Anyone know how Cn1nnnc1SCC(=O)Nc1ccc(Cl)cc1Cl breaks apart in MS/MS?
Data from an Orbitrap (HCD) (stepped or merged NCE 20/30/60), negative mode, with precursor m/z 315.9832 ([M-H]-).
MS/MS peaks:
below 5%: 195.9625 [C8H3ClNOS-] 203.9442 [C7H4Cl2NS-] 272.9652
5-30%: 40.0063 198.9592 216.9281 [C8H3Cl2OS-] 241.9999 280.0057 [C10H7ClN5OS-] 315.9822 [C10H8Cl2N5OS-]
above 30% of base peak: 42.0093 55.0297 115.0080 [C2H3N4S-]
